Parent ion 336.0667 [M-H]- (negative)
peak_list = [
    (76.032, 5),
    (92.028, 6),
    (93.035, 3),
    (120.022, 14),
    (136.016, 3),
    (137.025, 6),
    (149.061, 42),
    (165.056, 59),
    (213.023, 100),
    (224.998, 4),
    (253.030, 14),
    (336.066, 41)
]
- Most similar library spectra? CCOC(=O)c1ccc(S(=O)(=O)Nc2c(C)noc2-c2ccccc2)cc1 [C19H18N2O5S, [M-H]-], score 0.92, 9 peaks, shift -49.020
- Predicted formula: C14H15N3O5S
- What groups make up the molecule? ester, sulfonamide, benzene ring
- What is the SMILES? CCOC(=O)c1ccc(S(=O)(=O)Nc2noc(C3CC3)n2)cc1
- Which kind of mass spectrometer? Bruker timsTOF Pro 2
- Energy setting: 20/40/60 eV combined
- Collision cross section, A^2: 182.5
